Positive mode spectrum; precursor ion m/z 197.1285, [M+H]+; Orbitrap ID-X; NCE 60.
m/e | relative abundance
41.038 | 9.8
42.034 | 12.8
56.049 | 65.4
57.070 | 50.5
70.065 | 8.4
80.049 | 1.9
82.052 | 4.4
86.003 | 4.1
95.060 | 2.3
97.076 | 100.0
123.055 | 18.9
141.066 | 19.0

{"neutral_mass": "196.1212", "formula": "C10H16N2O2", "groups": "carboxylic acid; pyrazole", "smiles": "Cc1nn(C(C)(C)C)c(C)c1C(=O)O"}
